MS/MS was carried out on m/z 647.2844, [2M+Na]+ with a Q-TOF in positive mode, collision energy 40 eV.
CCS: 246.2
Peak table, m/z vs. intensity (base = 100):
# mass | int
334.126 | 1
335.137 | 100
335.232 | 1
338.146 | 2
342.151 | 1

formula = C18H20N2O3
fragments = 335.137 C18H20N2NaO3+
rdbe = 10
